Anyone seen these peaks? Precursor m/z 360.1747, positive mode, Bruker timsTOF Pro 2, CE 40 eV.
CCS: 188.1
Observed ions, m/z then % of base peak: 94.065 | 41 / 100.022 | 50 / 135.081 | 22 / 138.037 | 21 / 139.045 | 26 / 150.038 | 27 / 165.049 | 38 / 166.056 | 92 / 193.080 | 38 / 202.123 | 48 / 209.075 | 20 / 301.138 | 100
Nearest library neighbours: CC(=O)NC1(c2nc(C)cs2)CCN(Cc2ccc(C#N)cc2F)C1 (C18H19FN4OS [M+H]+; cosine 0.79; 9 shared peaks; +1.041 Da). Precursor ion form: [M+H]+. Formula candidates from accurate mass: C19H25N3O2S (+1.9 ppm), C16H24ClF2N5 (-3.9 ppm), C13H27F2N3O4S (-4.5 ppm), C24H25NS (-9.3 ppm); 65 CHNOPSFCl formulas within 10 ppm. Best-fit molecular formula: C19H25N3O2S. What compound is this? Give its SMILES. CC(=O)NC1(c2nc(C)cs2)CCN(CCOc2cccc(C)c2)C1.
